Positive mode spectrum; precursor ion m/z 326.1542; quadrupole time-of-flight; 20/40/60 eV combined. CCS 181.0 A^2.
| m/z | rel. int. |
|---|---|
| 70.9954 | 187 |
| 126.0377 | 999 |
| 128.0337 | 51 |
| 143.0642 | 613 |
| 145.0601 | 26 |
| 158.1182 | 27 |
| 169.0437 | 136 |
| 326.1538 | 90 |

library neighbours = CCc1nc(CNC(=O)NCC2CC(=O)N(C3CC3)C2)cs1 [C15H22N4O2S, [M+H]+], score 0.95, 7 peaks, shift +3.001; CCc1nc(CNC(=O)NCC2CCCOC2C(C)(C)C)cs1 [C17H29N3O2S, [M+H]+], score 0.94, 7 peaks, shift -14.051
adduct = [M+H]+
formula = C15H23N3O3S
fragments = 169.0437 C7H9N2OS+; 143.0642 C6H11N2S+; 126.0377 C6H8NS+
rdbe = 6
smiles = c1sc(CC)nc1CNC(=O)NC1CCOC2(CCOC2)C1
name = 1-{2,6-dioxaspiro[4.5]decan-9-yl}-3-[(2-ethyl-1,3-thiazol-4-yl)methyl]urea
